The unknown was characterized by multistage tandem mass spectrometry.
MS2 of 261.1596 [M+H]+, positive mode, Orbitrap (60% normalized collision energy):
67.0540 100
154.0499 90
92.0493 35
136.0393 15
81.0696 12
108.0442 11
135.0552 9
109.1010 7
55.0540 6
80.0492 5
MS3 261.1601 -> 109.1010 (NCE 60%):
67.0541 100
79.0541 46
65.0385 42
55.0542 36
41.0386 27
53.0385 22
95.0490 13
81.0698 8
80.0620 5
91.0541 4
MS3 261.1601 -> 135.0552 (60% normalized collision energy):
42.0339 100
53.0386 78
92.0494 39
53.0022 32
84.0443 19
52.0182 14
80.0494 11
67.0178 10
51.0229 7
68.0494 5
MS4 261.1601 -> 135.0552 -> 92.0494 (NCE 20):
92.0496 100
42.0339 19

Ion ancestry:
C15H21N2O2+ -(C7H8N2O2)-> C8H13+
C15H21N2O2+ -(C8H14O)-> C7H7N2O+ -(CHNO)-> C6H6N+
Formula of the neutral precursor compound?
C15H20N2O2
Inferred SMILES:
Cn1ccc(=O)c(C(=O)NC2CCCC3(CC3)C2)c1
